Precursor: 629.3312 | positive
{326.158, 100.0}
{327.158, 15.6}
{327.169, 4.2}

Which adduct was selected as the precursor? [2M+Na]+
Which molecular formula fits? C15H21N5O2
Instrument: Bruker timsTOF Pro 2
Which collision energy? 20 eV
Collision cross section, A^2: 249.2
